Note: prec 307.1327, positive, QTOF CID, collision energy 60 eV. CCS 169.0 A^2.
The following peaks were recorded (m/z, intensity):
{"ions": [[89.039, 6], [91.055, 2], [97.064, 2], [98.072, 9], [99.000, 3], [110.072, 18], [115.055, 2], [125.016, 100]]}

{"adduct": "[M+H]+", "formula": "C15H19ClN4O", "smiles": "Cn1cnnc1CCNC(=O)C(C)(C)c1ccccc1Cl"}
